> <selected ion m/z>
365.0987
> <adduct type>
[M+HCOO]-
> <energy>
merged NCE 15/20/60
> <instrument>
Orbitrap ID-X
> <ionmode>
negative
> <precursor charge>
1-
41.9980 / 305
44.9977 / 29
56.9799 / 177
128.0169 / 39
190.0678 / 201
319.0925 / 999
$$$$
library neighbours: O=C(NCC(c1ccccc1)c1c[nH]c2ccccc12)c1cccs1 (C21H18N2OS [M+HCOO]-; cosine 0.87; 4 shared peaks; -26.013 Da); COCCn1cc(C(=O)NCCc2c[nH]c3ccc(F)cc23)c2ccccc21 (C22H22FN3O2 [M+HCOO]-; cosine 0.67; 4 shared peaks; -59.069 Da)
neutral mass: 320.1006
candidate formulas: C13H18F2N2O3S (-0.4 ppm), C12H20ClF3O4 (+0.9 ppm), C9H17FN8S2 (+1.0 ppm), C10H19F3N2O4S (-4.0 ppm); 33 CHNOPSFCl formulas within 5 ppm
formula: C13H18F2N2O3S
fragments: 319.0925 C13H17F2N2O3S-; 41.9980 CNO-
neutral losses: CH2O2 (formic acid from the adduct) to 319.0925
smiles: COCc1ncc(C(=O)NCC2(O)CCC(F)(F)CC2)s1
